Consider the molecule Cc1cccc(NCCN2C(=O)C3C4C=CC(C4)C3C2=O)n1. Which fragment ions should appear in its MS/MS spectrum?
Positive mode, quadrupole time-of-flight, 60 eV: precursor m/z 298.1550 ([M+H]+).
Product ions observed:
above 30% of base peak | 80.013 [C4H2NO+], 92.050 [C6H6N+], 96.045 [C5H6NO+], 124.039 [C6H6NO2+], 135.092 [C8H11N2+], 186.103 [C11H12N3+], 214.098 [C12H12N3O+]
5-30% | 68.050 [C4H6N+], 78.034 [C5H4N+], 94.065 [C6H8N+], 109.077 [C6H9N2+], 121.076 [C7H9N2+]
CCS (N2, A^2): 167.7
